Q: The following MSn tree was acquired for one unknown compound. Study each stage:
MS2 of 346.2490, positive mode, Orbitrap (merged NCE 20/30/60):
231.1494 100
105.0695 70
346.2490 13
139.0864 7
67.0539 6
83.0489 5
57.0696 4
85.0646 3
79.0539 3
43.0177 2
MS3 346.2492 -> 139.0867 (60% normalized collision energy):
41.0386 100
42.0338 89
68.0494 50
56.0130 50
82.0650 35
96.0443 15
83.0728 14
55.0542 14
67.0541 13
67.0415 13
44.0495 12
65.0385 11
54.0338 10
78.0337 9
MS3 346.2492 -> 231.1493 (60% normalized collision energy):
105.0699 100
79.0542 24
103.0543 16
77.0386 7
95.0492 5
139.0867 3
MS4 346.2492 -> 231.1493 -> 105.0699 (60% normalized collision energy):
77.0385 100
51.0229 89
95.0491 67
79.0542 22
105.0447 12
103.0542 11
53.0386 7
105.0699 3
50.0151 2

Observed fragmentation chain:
C20H32N3O2+ -(C13H21NO)-> C7H11N2O+
C20H32N3O2+ -(C6H13NO)-> C14H19N2O+ -(C6H10N2O)-> C8H9+
- How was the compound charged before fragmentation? [M+H]+
- Give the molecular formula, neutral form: C20H31N3O2
- Best-matching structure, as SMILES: CN(C(=O)NCC1CCN(CCc2ccccc2)C1)C1CCOCC1
